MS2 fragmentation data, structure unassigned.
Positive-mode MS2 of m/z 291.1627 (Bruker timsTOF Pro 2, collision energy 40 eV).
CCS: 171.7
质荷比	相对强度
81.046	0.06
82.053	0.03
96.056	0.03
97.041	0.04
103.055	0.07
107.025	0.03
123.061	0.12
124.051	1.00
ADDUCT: [M+H]+
FORMULA: C15H19FN4O
SMILES: CCN(C(=O)Nc1cnn(C)c1)C(C)c1ccc(F)cc1
